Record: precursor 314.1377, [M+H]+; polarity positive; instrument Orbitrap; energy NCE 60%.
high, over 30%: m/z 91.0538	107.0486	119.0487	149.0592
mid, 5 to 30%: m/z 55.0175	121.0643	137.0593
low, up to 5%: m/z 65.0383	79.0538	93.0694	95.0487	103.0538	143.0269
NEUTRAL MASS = 313.1314
PRECURSOR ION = C18H20NO4+
FRAGMENTS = 149.0592 C9H9O2+; 121.0643 C8H9O+; 119.0487 C8H7O+; 107.0486 C7H7O+; 91.0538 C7H7+
DIAGNOSTIC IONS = 107.0486 = hydroxybenzyl; 91.0538 = benzyl/tropylium
FORMULA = C18H19NO4
RDBE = 10
GROUPS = amide; alcohol; benzene ring
SMILES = O=C(NCCc1ccc2c(c1)OCO2)c1ccccc1CCO
